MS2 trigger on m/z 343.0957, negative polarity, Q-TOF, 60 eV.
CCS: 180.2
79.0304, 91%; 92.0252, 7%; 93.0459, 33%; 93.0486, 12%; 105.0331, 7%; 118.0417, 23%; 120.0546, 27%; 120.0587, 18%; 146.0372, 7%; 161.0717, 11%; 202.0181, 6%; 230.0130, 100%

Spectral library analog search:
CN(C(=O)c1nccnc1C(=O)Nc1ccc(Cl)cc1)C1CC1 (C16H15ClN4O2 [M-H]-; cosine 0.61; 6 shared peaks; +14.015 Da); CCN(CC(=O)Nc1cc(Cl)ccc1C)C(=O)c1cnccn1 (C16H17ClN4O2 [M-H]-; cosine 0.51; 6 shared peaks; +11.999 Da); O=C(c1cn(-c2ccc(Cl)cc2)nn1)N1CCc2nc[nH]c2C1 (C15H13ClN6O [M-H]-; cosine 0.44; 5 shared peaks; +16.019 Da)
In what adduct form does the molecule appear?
[M-H]-
Candidate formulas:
C13H15F3N6S (-0.4 ppm), C15H13FN6O3 (-1.0 ppm), C23H17FS (-1.5 ppm), C17H17ClN4O2 (-3.0 ppm), C17H16N2O6 (+6.2 ppm); 91 CHNOPSFCl formulas within 10 ppm
Chemical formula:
C17H17ClN4O2
Formula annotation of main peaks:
230.0130 C11H5ClN3O-, 93.0459 C5H5N2-, 79.0304 C4H3N2-
Deduced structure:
c1cc(NC(=O)c2nccnc2C(=O)N2CCC(C)C2)ccc1Cl
